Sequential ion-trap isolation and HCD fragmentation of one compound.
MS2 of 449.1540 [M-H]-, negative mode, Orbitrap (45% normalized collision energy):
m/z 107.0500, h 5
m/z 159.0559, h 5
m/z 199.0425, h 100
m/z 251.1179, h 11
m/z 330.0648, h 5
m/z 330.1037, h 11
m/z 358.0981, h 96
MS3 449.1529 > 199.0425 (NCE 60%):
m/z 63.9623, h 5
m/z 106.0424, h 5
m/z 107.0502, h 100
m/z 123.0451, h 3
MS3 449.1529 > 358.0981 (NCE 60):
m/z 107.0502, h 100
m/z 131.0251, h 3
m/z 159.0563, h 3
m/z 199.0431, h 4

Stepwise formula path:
C25H25N2O4S- -(C16H14N2O)-> C9H11O3S-
C25H25N2O4S- -(C7H7)-> C18H18N2O4S-
- Formula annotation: C25H26N2O4S
- What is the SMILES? CCOc1ccc(C)cc1S(=O)(=O)Nc1ccc2c(c1)CCC(=O)N2Cc1ccccc1
